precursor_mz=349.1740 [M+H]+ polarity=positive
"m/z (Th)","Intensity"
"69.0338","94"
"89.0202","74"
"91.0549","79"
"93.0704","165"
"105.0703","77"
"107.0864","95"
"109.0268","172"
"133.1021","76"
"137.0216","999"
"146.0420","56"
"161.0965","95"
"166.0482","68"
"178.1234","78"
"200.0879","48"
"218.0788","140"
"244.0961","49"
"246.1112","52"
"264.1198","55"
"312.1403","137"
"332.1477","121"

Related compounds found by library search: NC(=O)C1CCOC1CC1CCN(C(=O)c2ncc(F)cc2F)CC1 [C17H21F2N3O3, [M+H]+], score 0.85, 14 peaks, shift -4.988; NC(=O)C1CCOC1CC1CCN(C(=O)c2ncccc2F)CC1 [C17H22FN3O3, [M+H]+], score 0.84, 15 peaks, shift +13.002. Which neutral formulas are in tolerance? C16H23F3N2O3 (+1.9 ppm), C16H26F2N2O2S (-4.5 ppm), C24H22F2 (-6.4 ppm); 55 CHNOPSFCl formulas within 10 ppm. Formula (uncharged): C16H23F3N2O3. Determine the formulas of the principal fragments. 137.0216 C5H4F3O+, 109.0268 C4H4F3+, 93.0704 C7H9+. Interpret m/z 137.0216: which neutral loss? C11H20N2O2. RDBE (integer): 5. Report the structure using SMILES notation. NC(=O)C1CCOC1CC1CCN(C(=O)C2(C(F)(F)F)CC2)CC1. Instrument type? Bruker timsTOF Pro 2. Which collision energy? 40 eV. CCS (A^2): 168.7.
